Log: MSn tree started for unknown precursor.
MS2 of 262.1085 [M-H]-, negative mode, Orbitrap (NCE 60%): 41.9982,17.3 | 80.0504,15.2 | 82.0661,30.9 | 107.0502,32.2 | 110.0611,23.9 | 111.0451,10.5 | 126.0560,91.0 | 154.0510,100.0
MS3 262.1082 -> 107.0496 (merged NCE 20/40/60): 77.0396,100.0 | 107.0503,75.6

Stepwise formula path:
C14H16NO4- -(C7H9NO3)-> C7H7O-
- Top-ranked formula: C14H17NO4
- How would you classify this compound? Benzene and substituted derivatives
- What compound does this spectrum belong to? (S)-1-N-Cbz-Pipecolinic acid
- Translate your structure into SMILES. O=C(O)C1CCCCN1C(=O)OCc1ccccc1
